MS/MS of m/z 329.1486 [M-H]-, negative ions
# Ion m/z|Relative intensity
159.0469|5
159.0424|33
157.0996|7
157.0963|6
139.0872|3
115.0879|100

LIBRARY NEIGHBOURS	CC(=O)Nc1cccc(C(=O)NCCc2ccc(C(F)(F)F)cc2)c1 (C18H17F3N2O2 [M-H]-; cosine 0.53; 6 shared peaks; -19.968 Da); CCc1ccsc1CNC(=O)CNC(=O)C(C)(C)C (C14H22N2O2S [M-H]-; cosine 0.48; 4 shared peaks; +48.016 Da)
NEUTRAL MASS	330.1555
CANDIDATE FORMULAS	C16H21F3N2O2 (+1.1 ppm), C21H24ClF (+2.5 ppm), C9H18F4N8O (+5.8 ppm); 47 CHNOPSFCl formulas within 10 ppm
FORMULA	C16H21F3N2O2
FRAGMENTS	159.0424 C8H6F3-; 157.0996 C7H13N2O2-; 115.0879 C5H11N2O-
SMILES	c1(C(F)(F)F)ccc(CCNC(=O)C(NC(C)=O)C(C)C)cc1
INSTRUMENT	Bruker timsTOF Pro 2
COLLISION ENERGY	40 eV
CCS	178.8
